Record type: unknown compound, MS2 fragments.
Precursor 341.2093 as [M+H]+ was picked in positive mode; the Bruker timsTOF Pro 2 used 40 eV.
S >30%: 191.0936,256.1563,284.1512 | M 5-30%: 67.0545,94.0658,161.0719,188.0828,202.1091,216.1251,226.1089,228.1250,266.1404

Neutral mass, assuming [M+H]+: 341.2093 - 1.0073 = 340.2020 Da.
Formula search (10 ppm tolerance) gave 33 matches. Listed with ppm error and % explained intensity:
C16H29N4O2P -2.3 ppm, 97%
C18H24N6O +2.5 ppm, 100%
C17H28N2O5 +6.5 ppm, 89%
Formula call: C18H24N6O | +2.5 ppm | RDBE 10
Main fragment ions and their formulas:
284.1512 C15H18N5O+, loss of C3H7N
266.1404 C15H16N5+, loss of C3H9NO
256.1563 C14H18N5+, loss of C4H7NO
228.1250 C12H14N5+, loss of C6H11NO
94.0658 C6H8N+, loss of C12H17N5O
Substructure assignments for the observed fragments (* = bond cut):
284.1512 *C(=O)C1CCCN(c2ccc(-n3nc(C)cc3C)nn2)C1
256.1563 *C1CCCN(c2ccc(-n3nc(C)cc3C)nn2)C1
Verdict: N(C(=O)C1CCCN(c2ccc(-n3nc(C)cc3C)nn2)C1)C1CC1 (formula C18H24N6O).
